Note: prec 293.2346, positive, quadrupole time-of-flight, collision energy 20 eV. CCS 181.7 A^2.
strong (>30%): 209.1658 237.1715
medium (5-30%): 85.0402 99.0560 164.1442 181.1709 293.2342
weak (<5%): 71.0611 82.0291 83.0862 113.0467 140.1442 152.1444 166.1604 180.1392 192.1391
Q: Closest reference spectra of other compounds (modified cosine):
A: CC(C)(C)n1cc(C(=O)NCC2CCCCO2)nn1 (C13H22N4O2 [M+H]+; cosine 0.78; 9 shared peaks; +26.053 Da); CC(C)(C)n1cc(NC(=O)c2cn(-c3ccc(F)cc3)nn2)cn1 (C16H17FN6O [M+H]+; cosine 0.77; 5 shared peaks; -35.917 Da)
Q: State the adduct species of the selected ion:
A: [M+H]+
Q: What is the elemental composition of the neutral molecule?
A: C16H28N4O
Q: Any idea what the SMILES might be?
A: CC1(CNC(=O)c2cn(C(C)(C)C)nn2)CCCCCC1
